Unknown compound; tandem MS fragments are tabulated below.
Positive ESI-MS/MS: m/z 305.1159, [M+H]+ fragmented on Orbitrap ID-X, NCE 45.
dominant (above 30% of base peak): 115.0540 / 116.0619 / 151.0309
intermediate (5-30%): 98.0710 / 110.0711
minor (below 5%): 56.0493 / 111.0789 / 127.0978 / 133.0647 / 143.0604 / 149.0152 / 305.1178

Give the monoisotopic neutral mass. 304.1091. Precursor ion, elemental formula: C15H18ClN4O+. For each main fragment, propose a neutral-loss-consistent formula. 151.0309 C9H8Cl+, 116.0619 C9H8+, 115.0540 C9H7+, 110.0711 C5H8N3+, 98.0710 C4H8N3+. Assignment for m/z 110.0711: C5H8N3+. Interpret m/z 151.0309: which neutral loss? C6H10N4O. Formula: C15H17ClN4O. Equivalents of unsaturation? 9. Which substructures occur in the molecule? amide, benzene ring, aryl chloride. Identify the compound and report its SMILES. Cc1nnc(CNC(=O)C2(c3ccc(Cl)cc3)CC2)n1C.
